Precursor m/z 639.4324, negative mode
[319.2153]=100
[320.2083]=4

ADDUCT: [2M-H]-
FORMULA: C17H28N4O2
FRAGMENTS: 319.2153 C17H27N4O2-
INSTRUMENT: Bruker timsTOF Pro 2
COLLISION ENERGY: 20 eV
CCS: 262.9
